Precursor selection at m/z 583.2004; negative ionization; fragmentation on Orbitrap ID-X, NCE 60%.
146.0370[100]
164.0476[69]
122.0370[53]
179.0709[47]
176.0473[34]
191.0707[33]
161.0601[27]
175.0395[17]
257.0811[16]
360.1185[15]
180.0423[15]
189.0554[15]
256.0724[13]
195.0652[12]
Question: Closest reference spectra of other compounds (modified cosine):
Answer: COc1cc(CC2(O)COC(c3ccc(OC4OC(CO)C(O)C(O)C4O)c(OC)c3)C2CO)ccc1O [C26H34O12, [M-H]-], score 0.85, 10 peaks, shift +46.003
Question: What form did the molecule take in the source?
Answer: [M+HCOO]-
Question: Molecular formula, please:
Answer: C26H34O12
